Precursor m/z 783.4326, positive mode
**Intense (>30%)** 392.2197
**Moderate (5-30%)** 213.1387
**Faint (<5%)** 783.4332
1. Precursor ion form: [2M+H]+
2. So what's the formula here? C21H25N7O
3. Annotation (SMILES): CC1(C)CN(C(=O)c2nc3n(n2)CCCN3)C1c1nccn1Cc1ccccc1
4. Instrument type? Bruker timsTOF Pro 2
5. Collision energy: 20 eV
6. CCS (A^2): 274.9
